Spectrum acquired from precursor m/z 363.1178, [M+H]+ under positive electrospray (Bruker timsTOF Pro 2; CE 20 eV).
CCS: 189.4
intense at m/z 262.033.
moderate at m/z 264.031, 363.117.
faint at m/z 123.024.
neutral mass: 362.1100
formula: C18H19FN2O3S
smiles: Cc1cc(NC(=O)c2cccc(F)c2)sc1C(=O)NCC1CCOC1
